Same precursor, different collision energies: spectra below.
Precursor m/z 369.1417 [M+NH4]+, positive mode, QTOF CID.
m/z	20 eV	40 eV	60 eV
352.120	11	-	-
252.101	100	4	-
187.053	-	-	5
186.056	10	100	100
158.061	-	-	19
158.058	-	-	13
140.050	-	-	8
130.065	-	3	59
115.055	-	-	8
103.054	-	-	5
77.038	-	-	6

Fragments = 252.101 C16H14NO2+; 130.065 C9H8N+
Formula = C18H16F3NO3
Name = 4-{3-[(2,2,2-trifluoroethoxy)methyl]phenyl}-4-azatricyclo[5.2.1.0,2,6]dec-8-ene-3,5-dione
Smiles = O=C1C2C3C=CC(C3)C2C(=O)N1c1cccc(COCC(F)(F)F)c1
